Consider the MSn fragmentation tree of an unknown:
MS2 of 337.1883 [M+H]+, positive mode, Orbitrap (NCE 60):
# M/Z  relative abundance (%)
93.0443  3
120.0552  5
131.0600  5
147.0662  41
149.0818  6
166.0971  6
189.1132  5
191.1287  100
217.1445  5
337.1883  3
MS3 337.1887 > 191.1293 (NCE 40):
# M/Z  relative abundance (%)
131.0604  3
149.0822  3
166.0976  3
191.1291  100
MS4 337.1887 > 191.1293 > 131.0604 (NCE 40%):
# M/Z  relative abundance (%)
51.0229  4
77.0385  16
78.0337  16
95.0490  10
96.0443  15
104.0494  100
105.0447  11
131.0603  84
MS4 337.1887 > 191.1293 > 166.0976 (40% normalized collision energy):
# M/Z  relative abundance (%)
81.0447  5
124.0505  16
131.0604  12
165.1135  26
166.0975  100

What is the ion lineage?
C17H21N8+ -(C7H6N4)-> C10H15N4+ -(C2H8N2)-> C8H7N2+
Deduce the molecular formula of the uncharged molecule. C17H20N8. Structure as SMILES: N#Cc1nccnc1N1CCN(c2nccc(N3CCCC3)n2)CC1.
